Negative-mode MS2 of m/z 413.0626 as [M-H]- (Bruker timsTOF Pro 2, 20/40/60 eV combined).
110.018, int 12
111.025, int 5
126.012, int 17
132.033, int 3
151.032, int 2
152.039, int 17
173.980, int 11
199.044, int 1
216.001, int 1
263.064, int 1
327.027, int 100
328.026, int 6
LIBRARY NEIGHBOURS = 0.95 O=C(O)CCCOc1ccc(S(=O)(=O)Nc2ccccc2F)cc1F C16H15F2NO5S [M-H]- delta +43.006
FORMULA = C17H16F2N2O6S
FRAGMENTS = 327.027 C13H9F2N2O4S-, 132.033 C7H4N2O-, 111.025 C6H4FO-, 110.018 C6H3FO-
SMILES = NC(=O)c1ccc(NS(=O)(=O)c2ccc(OCCCC(=O)O)c(F)c2)c(F)c1
